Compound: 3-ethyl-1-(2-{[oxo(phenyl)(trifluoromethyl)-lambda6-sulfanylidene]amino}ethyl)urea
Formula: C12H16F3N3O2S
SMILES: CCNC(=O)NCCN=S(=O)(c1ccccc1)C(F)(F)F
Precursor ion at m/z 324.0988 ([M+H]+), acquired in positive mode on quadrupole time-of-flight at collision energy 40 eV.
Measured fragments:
236.036|6.2% C9H9F3NOS+
210.020|3.2% C7H7F3NOS+
178.006|2.1%
139.009|5.0%
137.030|3.3%
126.013|10.5%
125.006|15.1% C6H5OS+
119.073|4.5%
115.087|100.0% C5H11N2O+
97.011|4.4%
91.055|2.9%
78.047|2.1%
